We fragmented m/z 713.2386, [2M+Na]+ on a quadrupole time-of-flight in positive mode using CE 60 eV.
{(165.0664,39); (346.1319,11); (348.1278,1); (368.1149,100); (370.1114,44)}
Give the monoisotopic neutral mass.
345.1244
Which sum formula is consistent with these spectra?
C18H20ClN3O2
Precursor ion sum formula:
C36H40Cl2N6NaO4+
Write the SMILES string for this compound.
Cc1nn(C)c(=O)c(C(=O)N2CC(C)(C)c3c(Cl)cccc32)c1C
